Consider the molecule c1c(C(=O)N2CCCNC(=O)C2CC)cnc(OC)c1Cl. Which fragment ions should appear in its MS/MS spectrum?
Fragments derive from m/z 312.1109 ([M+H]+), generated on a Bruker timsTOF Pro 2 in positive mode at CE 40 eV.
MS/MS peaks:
strong (>30%): 170.0012 [C7H5ClNO2+]
medium (5-30%): 142.0062 [C6H5ClNO+] 227.0588 [C10H12ClN2O2+]
weak (<5%): 114.0105 [C5H5ClN+] 128.9749
Collision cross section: 171.5
